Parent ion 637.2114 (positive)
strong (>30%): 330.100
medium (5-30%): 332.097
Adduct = [2M+Na]+
Neutral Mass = 307.1103
Formula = C13H17N5O2S
Instrument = Bruker timsTOF Pro 2
Collision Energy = 20 eV
Ccs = 262.4
